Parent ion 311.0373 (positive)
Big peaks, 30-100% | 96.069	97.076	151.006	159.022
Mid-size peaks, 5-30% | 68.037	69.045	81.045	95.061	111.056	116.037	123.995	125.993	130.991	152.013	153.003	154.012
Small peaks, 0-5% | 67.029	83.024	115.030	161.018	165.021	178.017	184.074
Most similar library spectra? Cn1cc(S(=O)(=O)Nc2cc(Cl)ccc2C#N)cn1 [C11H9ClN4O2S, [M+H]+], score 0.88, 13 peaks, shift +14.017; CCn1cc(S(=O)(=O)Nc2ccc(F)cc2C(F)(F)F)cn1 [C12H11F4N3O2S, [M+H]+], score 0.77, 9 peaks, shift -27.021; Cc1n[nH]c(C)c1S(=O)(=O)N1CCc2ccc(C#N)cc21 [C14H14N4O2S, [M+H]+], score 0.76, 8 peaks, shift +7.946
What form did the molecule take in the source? [M+H]+
What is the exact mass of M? 310.0291
Formula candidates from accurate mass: C12H11ClN4O2S (+2.9 ppm), C15H9F3O2S (+8.0 ppm), C8H17F2O4PS2 (+8.5 ppm); 85 CHNOPSFCl formulas within 10 ppm
Which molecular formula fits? C12H11ClN4O2S
Label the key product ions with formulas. 159.022 C5H7N2O2S+; 151.006 C7H4ClN2+; 130.991 C3H3N2O2S+; 123.995 C6H3ClN+; 97.076 C5H9N2+; 96.069 C5H8N2+; 69.045 C3H5N2+; 68.037 C3H4N2+
Best-matching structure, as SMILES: CCn1cc(S(=O)(=O)Nc2cc(Cl)ccc2C#N)cn1
Instrument: Bruker timsTOF Pro 2
CE: 40 eV
Collision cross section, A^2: 167.7
